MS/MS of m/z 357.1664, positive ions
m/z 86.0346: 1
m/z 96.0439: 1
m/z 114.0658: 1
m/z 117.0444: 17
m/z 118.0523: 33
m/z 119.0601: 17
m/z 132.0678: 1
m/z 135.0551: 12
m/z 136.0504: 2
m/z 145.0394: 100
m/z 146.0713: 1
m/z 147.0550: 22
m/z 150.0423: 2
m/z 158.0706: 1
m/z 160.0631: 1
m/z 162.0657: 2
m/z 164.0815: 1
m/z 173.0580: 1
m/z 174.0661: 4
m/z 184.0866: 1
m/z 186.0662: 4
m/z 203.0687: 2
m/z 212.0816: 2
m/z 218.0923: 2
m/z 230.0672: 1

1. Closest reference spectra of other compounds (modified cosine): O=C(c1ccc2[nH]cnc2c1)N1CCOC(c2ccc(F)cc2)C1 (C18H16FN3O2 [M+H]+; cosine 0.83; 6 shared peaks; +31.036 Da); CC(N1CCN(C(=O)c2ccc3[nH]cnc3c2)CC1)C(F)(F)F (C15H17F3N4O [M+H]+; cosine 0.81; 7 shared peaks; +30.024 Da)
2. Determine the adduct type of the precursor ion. [M+H]+
3. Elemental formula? C17H20N6O3
4. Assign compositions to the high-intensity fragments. 147.0550 C8H7N2O+, 145.0394 C8H5N2O+, 119.0601 C7H7N2+, 118.0523 C7H6N2+, 117.0444 C7H5N2+
5. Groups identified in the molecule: amide, methoxy, pyridine, pyrrolidine, imidazole
6. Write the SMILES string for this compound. CCn1c(C2CC(OC)CN2C(=O)c2ccc3nccn3c2)n[nH]c1=O
7. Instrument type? Orbitrap ID-X
8. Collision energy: NCE 60
